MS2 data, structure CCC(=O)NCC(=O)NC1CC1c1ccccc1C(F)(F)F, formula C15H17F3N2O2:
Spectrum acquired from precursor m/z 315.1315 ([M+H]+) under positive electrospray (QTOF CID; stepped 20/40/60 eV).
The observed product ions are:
114.0557=27
115.0554=19
162.0724=72
165.0520=69
182.0783=31
185.0578=91
202.0844=100
259.1064=28
